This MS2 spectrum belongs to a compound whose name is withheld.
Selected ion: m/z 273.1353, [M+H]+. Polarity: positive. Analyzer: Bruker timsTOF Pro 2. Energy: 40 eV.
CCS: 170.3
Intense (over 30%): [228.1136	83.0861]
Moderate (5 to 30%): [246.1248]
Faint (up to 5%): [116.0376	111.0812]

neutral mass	272.1273
precursor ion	C14H17N4O2+
fragments	228.1136 C13H14N3O+, 116.0376 C7H4N2+, 83.0861 C6H11+
neutral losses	CH3NO (formamide (or NH3 + CO)) to 228.1136
formula	C14H16N4O2
rdbe	9
groups	amide, pyridine
smiles	c1(C2CCCCC2)nc(-c2ccc(C(N)=O)nc2)no1
